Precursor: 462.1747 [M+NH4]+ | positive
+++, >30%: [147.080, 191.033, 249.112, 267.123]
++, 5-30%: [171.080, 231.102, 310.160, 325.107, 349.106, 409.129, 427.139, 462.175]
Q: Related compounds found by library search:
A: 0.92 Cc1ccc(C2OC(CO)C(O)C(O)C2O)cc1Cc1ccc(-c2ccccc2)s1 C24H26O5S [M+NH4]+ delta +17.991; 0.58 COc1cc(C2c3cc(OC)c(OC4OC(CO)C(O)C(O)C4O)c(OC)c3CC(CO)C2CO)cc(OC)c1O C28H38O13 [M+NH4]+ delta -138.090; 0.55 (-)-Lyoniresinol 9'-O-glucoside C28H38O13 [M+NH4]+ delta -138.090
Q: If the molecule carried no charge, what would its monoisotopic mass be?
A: 444.1407
Q: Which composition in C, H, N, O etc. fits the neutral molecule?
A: C24H25FO5S
Q: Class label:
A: Organic oxygen compounds > Organooxygen compounds > Carbohydrates and carbohydrate conjugates
Q: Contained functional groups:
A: alcohol, benzene ring, thiophene, aryl fluoride
Q: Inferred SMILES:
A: Cc1ccc(C2OC(CO)C(O)C(O)C2O)cc1Cc1ccc(-c2ccc(F)cc2)s1
Q: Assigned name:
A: Canagliflozin
Q: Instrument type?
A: Orbitrap ID-X
Q: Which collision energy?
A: NCE 15
